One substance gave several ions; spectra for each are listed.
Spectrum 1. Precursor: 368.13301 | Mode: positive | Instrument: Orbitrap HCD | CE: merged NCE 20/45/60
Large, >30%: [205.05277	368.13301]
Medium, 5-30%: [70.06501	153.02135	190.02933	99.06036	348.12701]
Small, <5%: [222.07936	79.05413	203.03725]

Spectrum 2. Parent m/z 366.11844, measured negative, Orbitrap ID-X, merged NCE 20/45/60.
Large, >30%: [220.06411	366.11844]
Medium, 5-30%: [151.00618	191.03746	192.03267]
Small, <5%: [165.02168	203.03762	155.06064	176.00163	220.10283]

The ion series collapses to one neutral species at 367.1257 from 368.13301 as [M+H]+, 367.1257 from 366.11844 as [M-H]-.
formula: C18H20ClF2N3O
fragments: from the [M+H]+ precursor, 348.12701 C18H20ClFN3O+, 205.05277 C11H10ClN2+, 153.02135 C7H6ClN2+, 99.06036 C6H8F+, 70.06501 C4H8N+
smiles: O=C(C1CCC(F)(F)CC1)N1CCCC1c1nc2ccc(Cl)cc2[nH]1
